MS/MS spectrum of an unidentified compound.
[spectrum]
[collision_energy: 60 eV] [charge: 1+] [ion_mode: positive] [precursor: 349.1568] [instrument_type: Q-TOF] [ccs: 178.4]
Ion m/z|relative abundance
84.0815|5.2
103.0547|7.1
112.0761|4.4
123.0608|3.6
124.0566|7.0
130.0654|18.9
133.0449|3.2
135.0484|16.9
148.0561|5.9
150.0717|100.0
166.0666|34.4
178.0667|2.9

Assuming [M+H]+, what neutral mass results? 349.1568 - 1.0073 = 348.1495 Da.
Note: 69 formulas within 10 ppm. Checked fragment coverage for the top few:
C11H21FN8O2S +0.9 ppm, 97%
C18H21FN2O4 +2.8 ppm, 97%
C16H18F2N6O -4.3 ppm, 97%
Candidates C18H21FN2O4 and C16H18F2N6O share identical fragment coverage; final call C18H21FN2O4 (+2.8 ppm, RDBE 9).
Fragment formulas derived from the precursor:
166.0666 C9H9FNO+, loss of C9H13NO3
150.0717 C9H9FN+, loss of C9H13NO4
148.0561 C9H7FN+, loss of C9H15NO4
135.0484 C8H6FN+, loss of C10H16NO4
130.0654 C9H8N+, loss of C9H14FNO4
124.0566 C7H7FN+, loss of C11H15NO4
112.0761 C6H10NO+, loss of C12H12FNO3
103.0547 C8H7+, loss of C10H15FN2O4
84.0815 C5H10N+, loss of C13H12FNO4; tetrahydropyridinium (piperidine type)
Candidate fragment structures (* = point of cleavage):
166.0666 *N1C(=O)CCc2cc(F)ccc21
84.0815 *C1CCCN(*)C1
This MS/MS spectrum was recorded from O=C(O)C1CCCN(C(=O)CCN2C(=O)CCc3cc(F)ccc32)C1, which has the formula C18H21FN2O4.
